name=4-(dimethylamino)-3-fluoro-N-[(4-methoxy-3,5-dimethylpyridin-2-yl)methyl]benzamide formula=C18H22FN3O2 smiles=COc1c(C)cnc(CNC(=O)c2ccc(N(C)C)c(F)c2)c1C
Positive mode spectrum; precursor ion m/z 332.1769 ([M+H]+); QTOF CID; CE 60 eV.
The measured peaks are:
{77.0388, 22}
{83.0294, 6}
{91.0545, 31}
{95.0296, 12}
{96.0369, 9}
{97.0449, 26}
{109.0453, 45}
{110.0406, 7}
{110.0529, 23}
{117.0575, 21}
{118.0653, 29}
{122.0403, 25}
{123.0483, 75}
{137.0634, 7}
{138.0718, 62}
{166.0668, 100}
CCS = 183.8
